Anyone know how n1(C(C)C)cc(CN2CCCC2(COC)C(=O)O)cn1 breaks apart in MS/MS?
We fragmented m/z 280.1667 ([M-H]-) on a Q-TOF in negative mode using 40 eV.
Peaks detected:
80.038 17 C4H4N2-
80.051 10 C5H6N-
81.046 3 C4H5N2-
82.067 38 C5H8N-
161.109 9 C10H13N2-
162.104 100 C9H12N3-
175.123 3 C11H15N2-
204.151 2 C12H18N3-
CCS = 168.3
